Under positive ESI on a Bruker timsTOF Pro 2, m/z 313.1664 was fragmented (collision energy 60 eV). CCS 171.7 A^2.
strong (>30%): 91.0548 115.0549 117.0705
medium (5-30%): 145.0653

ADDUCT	[M+H]+
CANDIDATE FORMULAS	C17H20N4O2 (+1.6 ppm), C14H26F2O3S (+6.6 ppm), C13H26ClFN2O3 (-7.9 ppm), C10H25FN6S2 (+8.0 ppm); 30 CHNOPSFCl formulas within 10 ppm
FORMULA	C17H20N4O2
FRAGMENTS	117.0705 C9H9+, 115.0549 C9H7+, 91.0548 C7H7+
DIAGNOSTIC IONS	91.0548 = benzyl/tropylium
RDBE	10
NAME	4-(2,3-dihydro-1H-indene-4-carbonyl)-2-(4-methyl-4H-1,2,4-triazol-3-yl)morpholine
SMILES	Cn1cnnc1C1CN(C(=O)c2cccc3c2CCC3)CCO1
